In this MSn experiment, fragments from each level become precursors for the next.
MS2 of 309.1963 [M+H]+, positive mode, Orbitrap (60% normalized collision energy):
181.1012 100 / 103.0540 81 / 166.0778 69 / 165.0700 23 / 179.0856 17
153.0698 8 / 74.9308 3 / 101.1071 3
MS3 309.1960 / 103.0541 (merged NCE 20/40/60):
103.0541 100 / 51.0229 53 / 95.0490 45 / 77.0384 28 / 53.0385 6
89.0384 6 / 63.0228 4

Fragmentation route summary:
C20H25N2O+, minus C12H18N2O gives C8H7+
{"formula": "C20H24N2O", "smiles": "CN1CCN(C(=O)C(C)(c2ccccc2)c2ccccc2)CC1", "name": "1-(2,2-diphenylpropanoyl)-4-methylpiperazine"}
